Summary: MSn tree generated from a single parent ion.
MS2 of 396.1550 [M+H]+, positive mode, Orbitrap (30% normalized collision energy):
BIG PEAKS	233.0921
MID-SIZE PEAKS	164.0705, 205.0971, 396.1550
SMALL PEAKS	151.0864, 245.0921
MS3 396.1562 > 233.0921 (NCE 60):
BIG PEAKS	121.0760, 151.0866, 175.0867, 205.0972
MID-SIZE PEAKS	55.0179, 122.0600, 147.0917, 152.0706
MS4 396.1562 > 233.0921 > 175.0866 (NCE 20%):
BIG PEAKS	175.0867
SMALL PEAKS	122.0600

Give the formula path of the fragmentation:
C21H22N3O5+ -(C9H9NO2)-> C12H13N2O3+ -(C2H2O2)-> C10H11N2O+
1. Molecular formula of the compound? C21H21N3O5
2. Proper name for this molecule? 1-(2,3-dihydro-1,4-benzodioxin-6-yl)-5-oxo-N-{5H,7H,8H-pyrano[4,3-b]pyridin-3-yl}pyrrolidine-3-carboxamide
3. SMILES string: O=C(Nc1cnc2c(c1)COCC2)C1CC(=O)N(c2ccc3c(c2)OCCO3)C1
